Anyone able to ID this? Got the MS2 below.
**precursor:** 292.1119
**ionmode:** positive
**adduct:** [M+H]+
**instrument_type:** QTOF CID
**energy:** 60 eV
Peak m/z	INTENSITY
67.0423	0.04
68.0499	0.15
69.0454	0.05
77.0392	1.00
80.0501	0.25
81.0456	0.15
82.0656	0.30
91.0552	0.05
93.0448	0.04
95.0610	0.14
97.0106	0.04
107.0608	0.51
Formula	C14H17N3O2S
Smiles	O=S(=O)(CCN1CC(n2cccn2)C1)c1ccccc1
